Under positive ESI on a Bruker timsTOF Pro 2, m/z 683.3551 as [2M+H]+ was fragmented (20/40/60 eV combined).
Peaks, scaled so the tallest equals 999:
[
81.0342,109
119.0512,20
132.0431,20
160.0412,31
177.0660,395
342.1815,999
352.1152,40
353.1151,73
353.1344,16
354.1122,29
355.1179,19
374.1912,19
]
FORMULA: C19H23N3O3
PRECURSOR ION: C38H47N6O6+
RDBE: 10
NAME: 4-[(carbamoylamino)methyl]-N-cyclopentyl-N-[(furan-2-yl)methyl]benzamide
SMILES: NC(=O)NCc1ccc(C(=O)N(Cc2ccco2)C2CCCC2)cc1
